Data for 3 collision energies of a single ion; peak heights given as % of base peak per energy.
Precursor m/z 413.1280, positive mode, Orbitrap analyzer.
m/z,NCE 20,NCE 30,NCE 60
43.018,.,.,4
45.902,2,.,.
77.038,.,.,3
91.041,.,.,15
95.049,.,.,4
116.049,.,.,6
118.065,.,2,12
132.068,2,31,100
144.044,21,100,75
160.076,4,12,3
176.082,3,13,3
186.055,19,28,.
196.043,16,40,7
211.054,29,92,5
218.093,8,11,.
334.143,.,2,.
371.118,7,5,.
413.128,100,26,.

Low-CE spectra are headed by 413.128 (C20H21N4O4S+); high-CE spectra are headed by 132.068 (C8H8N2+).
1. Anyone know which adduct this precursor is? [M+H]+
2. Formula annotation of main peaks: 211.054 C9H11N2O2S+; 196.043 C9H10NO2S+; 186.055 C11H8NO2+; 176.082 C9H10N3O+; 160.076 C10H10NO+; 144.044 C9H6NO+; 132.068 C8H8N2+; 118.065 C8H8N+
3. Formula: C20H20N4O4S
4. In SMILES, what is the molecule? CC(=NNC(=O)c1c(-c2ccccc2)noc1C)c1ccc(NS(C)(=O)=O)cc1
